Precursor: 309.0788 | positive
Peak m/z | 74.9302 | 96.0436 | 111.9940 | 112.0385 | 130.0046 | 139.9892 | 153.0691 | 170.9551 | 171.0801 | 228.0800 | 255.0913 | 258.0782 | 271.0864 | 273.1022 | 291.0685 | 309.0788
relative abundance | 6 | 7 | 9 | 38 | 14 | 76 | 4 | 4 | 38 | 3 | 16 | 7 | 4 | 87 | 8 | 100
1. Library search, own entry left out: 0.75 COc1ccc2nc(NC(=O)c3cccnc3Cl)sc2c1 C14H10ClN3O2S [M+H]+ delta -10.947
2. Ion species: [M+H]+
3. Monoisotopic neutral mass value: 308.0716
4. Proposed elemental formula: C18H13ClN2O
5. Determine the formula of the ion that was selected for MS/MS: C18H14ClN2O+
6. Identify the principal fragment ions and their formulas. 291.0685 C18H12ClN2+, 273.1022 C18H13N2O+, 258.0782 C17H10N2O+, 255.0913 C18H11N2+, 153.0691 C12H9+, 139.9892 C6H3ClNO+, 111.9940 C5H3ClN+
7. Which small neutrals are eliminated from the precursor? H2O (water) to 291.0685, ClH (hydrogen chloride) to 273.1022
8. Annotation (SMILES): c12c3cccc1c(NC(=O)c1cccnc1Cl)ccc2CC3
9. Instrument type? Orbitrap ID-X
10. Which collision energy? stepped or merged NCE 20/30/60
